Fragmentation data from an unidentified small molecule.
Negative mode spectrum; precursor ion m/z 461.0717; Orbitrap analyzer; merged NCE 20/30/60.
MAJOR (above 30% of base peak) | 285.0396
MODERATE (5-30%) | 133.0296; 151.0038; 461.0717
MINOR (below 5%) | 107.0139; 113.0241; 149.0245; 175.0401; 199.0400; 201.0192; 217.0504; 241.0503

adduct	[M-H]-
fragments	285.0396 C15H9O6-; 175.0401 C10H7O3-; 151.0038 C7H3O4-; 133.0296 C8H5O2-
neutral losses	C6H8O6 (an anhydro-hexuronic acid) to 285.0396
formula	C21H18O12
rdbe	13
groups	carboxylic acid; phenol; alcohol; glycoside; benzene ring
name	Luteolin 3'-o-glucuronide
smiles	c1(OC2OC(C(=O)O)C(O)C(O)C2O)cc(-c2cc(=O)c3c(O)cc(O)cc3o2)ccc1O
